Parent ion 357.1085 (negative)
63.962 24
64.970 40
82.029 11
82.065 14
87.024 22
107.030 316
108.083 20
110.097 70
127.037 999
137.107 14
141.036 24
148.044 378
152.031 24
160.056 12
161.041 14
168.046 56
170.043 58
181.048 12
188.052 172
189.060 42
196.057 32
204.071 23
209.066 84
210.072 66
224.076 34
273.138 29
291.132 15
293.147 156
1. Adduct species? [M-H]-
2. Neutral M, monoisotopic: 358.1163
3. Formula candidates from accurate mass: C16H20F2N2O3S (-1.4 ppm), C11H23FN4O4S2 (+3.6 ppm), C12H20F2N2O8 (-8.4 ppm); 103 CHNOPSFCl formulas within 10 ppm
4. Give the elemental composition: C16H20F2N2O3S
5. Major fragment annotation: 188.052 C11H7FNO-; 170.043 C8H6F2NO-; 148.044 C5H10NO2S-; 127.037 C7H5F2-; 107.030 C7H4F-
6. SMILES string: O=C(c1ccc(C(F)F)cc1)N1CC(S(=O)(=O)NC2CCCC2)C1
7. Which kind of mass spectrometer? Bruker timsTOF Pro 2
8. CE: 40 eV
9. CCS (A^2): 187.1
